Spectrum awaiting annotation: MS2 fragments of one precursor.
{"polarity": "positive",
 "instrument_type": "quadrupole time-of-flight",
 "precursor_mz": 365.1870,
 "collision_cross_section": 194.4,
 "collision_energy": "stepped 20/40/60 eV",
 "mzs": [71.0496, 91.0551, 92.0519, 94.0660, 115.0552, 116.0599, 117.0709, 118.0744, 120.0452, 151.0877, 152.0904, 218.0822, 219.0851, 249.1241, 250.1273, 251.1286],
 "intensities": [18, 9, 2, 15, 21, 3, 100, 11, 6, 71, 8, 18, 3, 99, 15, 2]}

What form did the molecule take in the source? [M+H]+. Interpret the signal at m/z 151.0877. C8H11N2O+. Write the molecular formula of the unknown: C22H24N2O3. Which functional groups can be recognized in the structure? amide; benzene ring. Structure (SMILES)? CN(C(=O)c1cccc(NC(=O)C2CCCO2)c1)C1CCc2ccccc21.
